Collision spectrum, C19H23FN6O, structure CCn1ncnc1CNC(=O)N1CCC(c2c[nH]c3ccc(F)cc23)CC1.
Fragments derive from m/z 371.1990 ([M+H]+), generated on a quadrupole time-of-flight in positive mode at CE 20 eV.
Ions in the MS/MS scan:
strong: 153.078, 219.130 | medium: 371.200 | weak: 110.072
Ion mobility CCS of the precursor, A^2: 188.7
